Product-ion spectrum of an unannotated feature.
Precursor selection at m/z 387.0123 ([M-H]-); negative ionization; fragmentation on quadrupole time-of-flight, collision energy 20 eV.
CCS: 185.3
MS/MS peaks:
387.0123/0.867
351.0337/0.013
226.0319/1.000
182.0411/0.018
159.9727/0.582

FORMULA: C16H12Cl2F2N2O3
SMILES: O=C(CNC(=O)c1ccc(OC(F)F)cc1)Nc1cc(Cl)ccc1Cl
NAME: N-(2,5-dichlorophenyl)-2-{[4-(difluoromethoxy)phenyl]formamido}acetamide
